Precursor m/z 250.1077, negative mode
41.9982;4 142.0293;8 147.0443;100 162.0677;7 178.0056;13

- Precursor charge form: [M-H]-
- Formulas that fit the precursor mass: C8H18ClN5O2 (+0.3 ppm), C14H18FNS (+2.3 ppm), C13H17NO4 (-3.1 ppm); 5 CHNOPSFCl formulas within 5 ppm
- Which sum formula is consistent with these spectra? C13H17NO4
- Label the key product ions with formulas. 162.0677 C10H10O2-, 147.0443 C9H7O2-
- Compound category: Organoheterocyclic compounds / Tetrahydroisoquinolines
- Elucidated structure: COc1cc2c(cc1OC)C(CC(=O)O)NCC2
- Which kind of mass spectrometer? Orbitrap ID-X
- Energy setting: NCE 60%
